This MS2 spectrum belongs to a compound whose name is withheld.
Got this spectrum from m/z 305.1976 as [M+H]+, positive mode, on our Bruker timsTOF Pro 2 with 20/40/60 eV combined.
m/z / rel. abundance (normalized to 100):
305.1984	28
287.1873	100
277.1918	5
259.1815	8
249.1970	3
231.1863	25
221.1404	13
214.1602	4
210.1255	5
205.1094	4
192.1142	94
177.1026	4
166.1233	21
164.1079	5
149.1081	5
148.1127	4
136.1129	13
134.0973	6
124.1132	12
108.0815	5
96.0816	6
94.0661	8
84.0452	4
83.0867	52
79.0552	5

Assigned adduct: [M+H]+. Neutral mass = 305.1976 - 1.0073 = 304.1903 Da.
Got 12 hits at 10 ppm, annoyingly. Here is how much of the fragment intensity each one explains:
C16H24N4O2 +1.3 ppm, 87%
C13H25FN4O3 -2.5 ppm, 55%
C9H21FN10O +6.4 ppm, 79%
C16H24N4O2 is favoured by the fragmentation data (+1.3 ppm; RDBE 7).
Taking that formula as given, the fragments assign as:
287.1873 C16H23N4O+, loss of water (H2O)
221.1404 C11H17N4O+, loss of C5H8O
192.1142 C10H14N3O+, loss of C6H11NO
149.1081 C9H13N2+, loss of C7H12N2O2
108.0815 C7H10N+, loss of C9H15N3O2
96.0816 C6H10N+, loss of C10H15N3O2
94.0661 C6H8N+, loss of C10H17N3O2
83.0867 C6H11+, loss of C10H14N4O2
79.0552 C6H7+, loss of C10H18N4O2
Fragment-to-structure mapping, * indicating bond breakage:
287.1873 *C1CN(C(=O)c2nnn(CC3CCCC3)c2C)CC12CC2
192.1142 *C(=O)c1nnn(CC2CCCC2)c1C
96.0816 *C1CN(*)CC12CC2
94.0661 *C1CN(*)CC12CC2
So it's Cc1c(C(=O)N2CC(O)C3(CC3)C2)nnn1CC1CCCC1, which fits C16H24N4O2.
